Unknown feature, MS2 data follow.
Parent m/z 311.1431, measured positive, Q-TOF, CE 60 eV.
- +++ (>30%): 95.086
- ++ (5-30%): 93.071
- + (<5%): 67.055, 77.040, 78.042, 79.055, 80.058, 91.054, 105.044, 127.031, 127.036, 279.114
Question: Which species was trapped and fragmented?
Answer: [M+H]+
Question: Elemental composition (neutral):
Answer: C15H22N2O3S
Question: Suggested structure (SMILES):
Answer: COCCC1(C(=O)Nc2nc3c(s2)COCC3)CCCC1
